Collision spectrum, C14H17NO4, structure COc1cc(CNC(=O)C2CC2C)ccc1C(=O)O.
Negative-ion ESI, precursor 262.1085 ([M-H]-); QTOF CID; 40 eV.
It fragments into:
- over 30%: 98.060 [C5H8NO-]	120.046 [C7H6NO-]
- 5 to 30%: 107.049 [C7H7O-]
- up to 5%: 93.033 [C6H5O-]	105.033 [C7H5O-]	106.042 [C7H6O-]	134.061 [C8H8NO-]	160.040 [C9H6NO2-]	202.088	218.117 [C13H16NO2-]
